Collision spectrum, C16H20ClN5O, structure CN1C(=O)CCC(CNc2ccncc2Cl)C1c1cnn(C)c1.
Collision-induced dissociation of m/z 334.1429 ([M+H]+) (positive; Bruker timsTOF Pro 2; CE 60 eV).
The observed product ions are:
mz_array = { 141.022,114.011,113.003,105.045,78.034,121.077,133.076,106.053,111.995,94.066,95.062,80.050 };
intensity_array = { 100,17,13,10,10,8,7,4,4,3,3,2 };
